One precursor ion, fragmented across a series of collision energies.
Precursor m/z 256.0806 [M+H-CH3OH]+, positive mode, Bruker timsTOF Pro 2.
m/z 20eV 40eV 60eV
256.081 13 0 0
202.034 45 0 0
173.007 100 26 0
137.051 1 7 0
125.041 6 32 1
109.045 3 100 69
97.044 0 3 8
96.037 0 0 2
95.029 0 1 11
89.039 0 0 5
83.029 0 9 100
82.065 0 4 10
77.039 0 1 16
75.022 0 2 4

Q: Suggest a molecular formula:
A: C13H18FNO3S
Q: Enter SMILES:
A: O(C)C1CCN(S(=O)(=O)c2ccc(C)cc2F)CC1
